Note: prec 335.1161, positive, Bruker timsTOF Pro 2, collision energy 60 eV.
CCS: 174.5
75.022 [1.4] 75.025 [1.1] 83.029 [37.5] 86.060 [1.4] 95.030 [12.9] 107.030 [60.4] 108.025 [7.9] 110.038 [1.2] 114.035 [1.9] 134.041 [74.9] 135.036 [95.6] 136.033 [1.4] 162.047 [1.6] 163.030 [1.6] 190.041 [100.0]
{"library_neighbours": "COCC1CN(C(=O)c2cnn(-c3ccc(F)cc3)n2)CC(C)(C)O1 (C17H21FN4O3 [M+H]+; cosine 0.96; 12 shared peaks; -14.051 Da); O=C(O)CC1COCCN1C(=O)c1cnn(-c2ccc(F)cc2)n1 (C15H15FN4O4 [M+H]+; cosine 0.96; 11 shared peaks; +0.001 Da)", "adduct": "[M+H]+", "candidate_formulas": "C16H19N2O4P (+1.7 ppm), C15H15FN4O4 (+3.3 ppm), C13H17F3N4OS (+3.9 ppm), C15H23FO3S2 (+4.7 ppm), C12H16F6N2O2 (-8.3 ppm); 80 CHNOPSFCl formulas within 10 ppm", "formula": "C15H15FN4O4", "rdbe": "10", "smiles": "O=C(O)CC1CN(C(=O)c2cnn(-c3ccc(F)cc3)n2)CCO1", "name": "2-{4-[2-(4-fluorophenyl)-2H-1,2,3-triazole-4-carbonyl]morpholin-2-yl}acetic acid"}
